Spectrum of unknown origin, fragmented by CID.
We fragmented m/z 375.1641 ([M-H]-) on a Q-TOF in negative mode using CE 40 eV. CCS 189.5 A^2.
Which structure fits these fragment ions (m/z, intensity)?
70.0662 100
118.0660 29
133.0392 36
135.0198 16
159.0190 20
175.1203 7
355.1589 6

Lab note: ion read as [M-H]-, so M = 375.1641 + 1.0073 = 376.1714 Da.
Within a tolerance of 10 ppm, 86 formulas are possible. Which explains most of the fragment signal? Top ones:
C20H26FN2O2P -0.6 ppm, 97%
C19H22F2N4O2 +0.8 ppm, 100%
C14H20N10O3 -1.6 ppm, 97%
C16H23F3N4O3 -2.3 ppm, 91%
C14H23ClF2N8 +3.1 ppm, 97%
m/z 355.1589 fits C19H20FN4O2- from C19H22F2N4O2 but has no sub-formula in C14H20N10O3.
Selected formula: C19H22F2N4O2 (error +0.8 ppm, RDBE 10).
My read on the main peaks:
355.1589 C19H20FN4O2-, loss of hydrogen fluoride (FH)
159.0190 C8H3N2O2-, loss of C11H18F2N2
135.0198 C6H3N2O2-, loss of C13H18F2N2
133.0392 C7H5N2O-, loss of C12H16F2N2O
118.0660 C8H8N-, loss of C11H13F2N3O2
70.0662 C4H8N-, loss of C15H13F2N3O2
Substructure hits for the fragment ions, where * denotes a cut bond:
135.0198 *Oc1ncccc1NC(*)=O
Hence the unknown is C(F)(F)COc1ncccc1NC(=O)N1CCCN(c2ccccc2)CC1, corresponding to C19H22F2N4O2.
